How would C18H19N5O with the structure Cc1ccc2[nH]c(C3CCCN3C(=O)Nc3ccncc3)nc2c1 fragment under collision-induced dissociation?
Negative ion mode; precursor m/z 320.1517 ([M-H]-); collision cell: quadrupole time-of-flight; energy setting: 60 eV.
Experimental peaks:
130.054 [76] "C8H6N2-"
131.061 [999] "C8H7N2-"
145.077 [178] "C9H9N2-"
156.057 [481] "C9H6N3-"
171.092 [31] "C11H11N2-"
172.088 [281] "C10H10N3-"
198.104 [41] "C12H12N3-"
200.120 [130] "C12H14N3-"
CCS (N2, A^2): 180.6
